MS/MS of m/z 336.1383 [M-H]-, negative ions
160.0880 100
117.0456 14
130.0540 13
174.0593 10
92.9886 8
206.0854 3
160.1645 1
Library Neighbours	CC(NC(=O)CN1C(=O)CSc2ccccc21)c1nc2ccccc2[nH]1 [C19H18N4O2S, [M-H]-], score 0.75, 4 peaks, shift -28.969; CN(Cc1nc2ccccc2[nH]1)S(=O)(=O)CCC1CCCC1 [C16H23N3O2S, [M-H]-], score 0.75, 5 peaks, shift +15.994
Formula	C16H23N3O3S
Rdbe	7
Smiles	COC1(CS(=O)(=O)N(C)Cc2nc3ccccc3[nH]2)CCCC1
Instrument	Bruker timsTOF Pro 2
Collision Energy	40 eV
Ccs	175.3
